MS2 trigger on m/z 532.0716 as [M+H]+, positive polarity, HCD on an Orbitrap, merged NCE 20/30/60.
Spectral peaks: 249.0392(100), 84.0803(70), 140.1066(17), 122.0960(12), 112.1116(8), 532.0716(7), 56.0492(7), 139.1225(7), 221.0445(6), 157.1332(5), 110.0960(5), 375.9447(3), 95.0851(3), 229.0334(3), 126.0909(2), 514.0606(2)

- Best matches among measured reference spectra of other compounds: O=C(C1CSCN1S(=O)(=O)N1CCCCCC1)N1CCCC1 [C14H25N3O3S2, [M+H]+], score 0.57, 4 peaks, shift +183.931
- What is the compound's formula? C21H21F3IN3O2
- Precursor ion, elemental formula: C21H22F3IN3O2+
- Substructure-indicative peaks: 84.0803 = tetrahydropyridinium (piperidine type)
- Class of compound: Benzenoids > Benzene and substituted derivatives > Benzoic acids and derivatives
- Annotated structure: O=C(c1ccc(F)c(F)c1Nc1ccc(I)cc1F)N1CC(O)(C2CCCCN2)C1
- Name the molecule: Cobimetinib
